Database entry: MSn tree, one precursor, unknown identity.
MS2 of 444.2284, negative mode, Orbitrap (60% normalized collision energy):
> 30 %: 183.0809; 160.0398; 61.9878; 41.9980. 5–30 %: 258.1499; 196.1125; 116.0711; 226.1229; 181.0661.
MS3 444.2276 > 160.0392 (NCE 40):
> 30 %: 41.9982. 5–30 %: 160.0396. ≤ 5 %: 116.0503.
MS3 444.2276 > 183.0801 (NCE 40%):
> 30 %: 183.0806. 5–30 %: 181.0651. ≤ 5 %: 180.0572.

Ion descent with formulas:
C27H30N3O3- -(C18H24N2O)-> C9H6NO2-
1. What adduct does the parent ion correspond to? [M-H]-
2. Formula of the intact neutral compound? C27H31N3O3
3. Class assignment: Isoquinolones and derivatives
4. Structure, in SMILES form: c1(CCNC(=O)C2c3ccccc3C(=O)N(CCOC)C23CCCC3)c[nH]c2ccccc12
